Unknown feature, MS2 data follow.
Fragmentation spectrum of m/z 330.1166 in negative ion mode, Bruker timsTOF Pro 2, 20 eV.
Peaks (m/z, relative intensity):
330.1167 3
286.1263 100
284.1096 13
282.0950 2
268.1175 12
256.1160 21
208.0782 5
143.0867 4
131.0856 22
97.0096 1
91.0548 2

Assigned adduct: [M-H]-. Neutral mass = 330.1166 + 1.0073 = 331.1239 Da.
Of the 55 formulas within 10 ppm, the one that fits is C18H21NO3S (-1.0 ppm, RDBE 9).
With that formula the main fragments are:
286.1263 C17H20NOS-, loss of carbon dioxide (CO2)
284.1096 C17H18NOS-, loss of formic acid (or H2O + CO) (CH2O2)
268.1175 C17H18NS-, loss of CH2O3
256.1160 C16H18NS-, loss of C2H2O3
143.0867 C11H11-, loss of C7H9NO3S
131.0856 C10H11-, loss of C8H9NO3S
Substructures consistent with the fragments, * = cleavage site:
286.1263 *c1cc(CN2CCC(c3ccccc3)C(CO)C2)cs1
284.1096 *c1cc(CN2CCC(c3ccccc3)C(CO)C2)cs1
268.1175 *CC1CN(Cc2csc(*)c2)CCC1c1ccccc1
256.1160 *c1cc(CN2CCC(c3ccccc3)C(*)C2)cs1
The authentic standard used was rac-4-{[(3R,4R)-3-(hydroxymethyl)-4-phenylpiperidin-1-yl]methyl}thiophene-2-carboxylic acid, C18H21NO3S, SMILES O=C(O)c1cc(CN2CCC(c3ccccc3)C(CO)C2)cs1.
